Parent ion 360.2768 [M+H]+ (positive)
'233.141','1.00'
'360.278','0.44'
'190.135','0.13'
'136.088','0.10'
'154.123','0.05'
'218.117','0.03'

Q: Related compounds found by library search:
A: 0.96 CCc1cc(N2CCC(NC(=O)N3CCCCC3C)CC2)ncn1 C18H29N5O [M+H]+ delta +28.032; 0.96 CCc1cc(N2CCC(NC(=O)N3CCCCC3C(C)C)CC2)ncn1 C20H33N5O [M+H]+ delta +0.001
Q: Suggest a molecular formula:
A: C20H33N5O
Q: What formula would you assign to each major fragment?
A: 233.141 C12H17N4O+, 190.135 C11H16N3+, 136.088 C7H10N3+
Q: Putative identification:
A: N-[1-(6-ethylpyrimidin-4-yl)piperidin-4-yl]-2-propylpiperidine-1-carboxamide
Q: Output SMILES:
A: CCCC1CCCCN1C(=O)NC1CCN(c2cc(CC)ncn2)CC1
Q: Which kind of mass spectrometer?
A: Bruker timsTOF Pro 2
Q: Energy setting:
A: stepped 20/40/60 eV
Q: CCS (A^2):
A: 198.7
